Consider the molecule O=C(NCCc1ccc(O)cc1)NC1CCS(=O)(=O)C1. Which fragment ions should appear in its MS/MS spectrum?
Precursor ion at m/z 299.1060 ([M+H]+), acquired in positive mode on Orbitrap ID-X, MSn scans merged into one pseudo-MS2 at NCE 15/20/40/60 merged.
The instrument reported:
strong (>30%): 55.054 [C4H7+] 136.043 [C4H10NO2S+]
medium (5-30%): 56.049 [C3H6N+] 91.054 [C7H7+] 95.049 [C6H7O+] 121.065 [C8H9O+] 164.071 [C9H10NO2+]
weak (<5%): 53.039 [C4H5+] 93.070 [C7H9+] 103.054 [C8H7+] 119.016 [C4H7O2S+] 119.049 [C8H7O+]
